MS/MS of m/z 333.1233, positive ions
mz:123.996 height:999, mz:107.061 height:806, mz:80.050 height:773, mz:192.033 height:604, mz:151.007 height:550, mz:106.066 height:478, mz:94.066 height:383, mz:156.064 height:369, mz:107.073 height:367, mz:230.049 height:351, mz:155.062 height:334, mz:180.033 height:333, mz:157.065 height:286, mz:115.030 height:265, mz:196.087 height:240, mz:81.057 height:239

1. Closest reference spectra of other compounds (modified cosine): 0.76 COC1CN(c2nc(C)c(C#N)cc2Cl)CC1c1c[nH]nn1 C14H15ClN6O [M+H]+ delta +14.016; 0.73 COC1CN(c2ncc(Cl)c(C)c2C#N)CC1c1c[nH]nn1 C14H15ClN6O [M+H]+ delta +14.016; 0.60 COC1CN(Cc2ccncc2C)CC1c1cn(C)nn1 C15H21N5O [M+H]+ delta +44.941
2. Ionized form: [M+H]+
3. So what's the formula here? C15H17ClN6O
4. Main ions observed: 192.033 C9H7ClN3+, 151.007 C7H4ClN2+, 123.996 C6H3ClN+, 107.061 C6H7N2+, 80.050 C5H6N+
5. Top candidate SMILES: c1(N2CC(OC)C(c3cn(C)nn3)C2)nc(C)c(C#N)cc1Cl
6. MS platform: Bruker timsTOF Pro 2
7. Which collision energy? 60 eV
8. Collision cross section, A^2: 174.6
